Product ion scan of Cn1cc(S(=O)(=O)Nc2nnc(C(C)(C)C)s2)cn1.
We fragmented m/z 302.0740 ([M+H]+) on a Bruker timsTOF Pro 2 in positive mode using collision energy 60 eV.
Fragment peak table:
peaks:
  - {MZ: 145.0067, abundance: 68, ion: "C4H5N2O2S+"}
  - {MZ: 142.0443, abundance: 45, ion: "C5H8N3S+"}
  - {MZ: 129.0102, abundance: 6, ion: "C4H5N2OS+"}
  - {MZ: 124.0849, abundance: 3}
  - {MZ: 115.0198, abundance: 41}
  - {MZ: 109.0505, abundance: 8}
  - {MZ: 101.0423, abundance: 28}
  - {MZ: 98.0830, abundance: 6}
  - {MZ: 97.0399, abundance: 33}
  - {MZ: 86.0055, abundance: 4}
  - {MZ: 84.0800, abundance: 4}
  - {MZ: 83.0604, abundance: 32, ion: "C4H7N2+"}
  - {MZ: 82.0651, abundance: 9}
  - {MZ: 81.0442, abundance: 100, ion: "C4H5N2+"}
  - {MZ: 75.0008, abundance: 23}
  - {MZ: 68.0518, abundance: 6}
